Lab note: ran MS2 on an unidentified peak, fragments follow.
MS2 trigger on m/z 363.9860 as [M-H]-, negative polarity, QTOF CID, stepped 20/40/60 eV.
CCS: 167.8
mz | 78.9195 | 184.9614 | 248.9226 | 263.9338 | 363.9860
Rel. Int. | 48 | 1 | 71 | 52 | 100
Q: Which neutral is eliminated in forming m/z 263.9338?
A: C5H8O2
Q: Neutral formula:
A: C12H16BrNO5S
Q: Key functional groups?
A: carboxylic acid; methoxy; sulfonamide; benzene ring; aryl bromide
Q: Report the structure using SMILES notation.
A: COc1cc(Br)cc(S(=O)(=O)NC(C(=O)O)C(C)C)c1
